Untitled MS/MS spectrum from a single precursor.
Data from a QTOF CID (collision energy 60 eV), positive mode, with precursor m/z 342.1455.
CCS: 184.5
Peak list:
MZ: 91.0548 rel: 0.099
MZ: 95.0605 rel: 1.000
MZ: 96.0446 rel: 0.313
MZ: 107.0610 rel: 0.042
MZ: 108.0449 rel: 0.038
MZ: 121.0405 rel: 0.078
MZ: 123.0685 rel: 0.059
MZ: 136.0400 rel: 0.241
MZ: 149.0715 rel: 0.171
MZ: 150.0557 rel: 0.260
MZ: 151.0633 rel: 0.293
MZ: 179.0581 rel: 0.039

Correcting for [M+H]+, the parent compound comes out at 342.1455 - 1.0073 = 341.1382 Da.
10 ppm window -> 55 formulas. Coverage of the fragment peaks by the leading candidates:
C15H20FN3O5 -1.4 ppm, 100%
C18H19N3O4 +2.0 ppm, 100%
C13H20ClN7O2 +4.5 ppm, 100%
C12H20N7O3P +5.0 ppm, 100%
C11H16FN9O3 +6.5 ppm, 100%
Parsimony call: C18H19N3O4 (+2.0 ppm, RDBE 11) beats C15H20FN3O5, which covers the fragments equally but needs more heteroatom kinds.
Reading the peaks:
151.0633 C8H9NO2+, loss of C10H11N2O2
150.0557 C8H8NO2+, loss of C10H12N2O2
149.0715 C8H9N2O+, loss of C10H11NO3
136.0400 C7H6NO2+, loss of C11H14N2O2
96.0446 C5H6NO+, loss of C13H14N2O3
95.0605 C5H7N2+, loss of C13H13NO4
91.0548 C7H7+, loss of C11H13N3O4
Which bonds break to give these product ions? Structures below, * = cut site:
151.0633 *N(*)c1ccc(OC)cc1OC
150.0557 *N(*)c1ccc(OC)cc1OC
95.0605 *Nc1ccncc1
The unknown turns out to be 1-(2,4-dimethoxyphenyl)-5-oxo-N-(pyridin-4-yl)pyrrolidine-3-carboxamide; its formula is C18H19N3O4 and its SMILES is COc1ccc(N2CC(C(=O)Nc3ccncc3)CC2=O)c(OC)c1.
